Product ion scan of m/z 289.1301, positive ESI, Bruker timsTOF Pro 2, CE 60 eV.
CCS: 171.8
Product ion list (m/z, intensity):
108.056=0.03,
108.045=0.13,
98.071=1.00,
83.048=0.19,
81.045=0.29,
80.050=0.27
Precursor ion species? [M+H]+. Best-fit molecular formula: C14H16N4O3. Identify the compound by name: 2-hydroxy-N-(1-methyl-1H-pyrazol-3-yl)-5-propanamidobenzamide. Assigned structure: CCC(=O)Nc1ccc(O)c(C(=O)Nc2ccn(C)n2)c1.
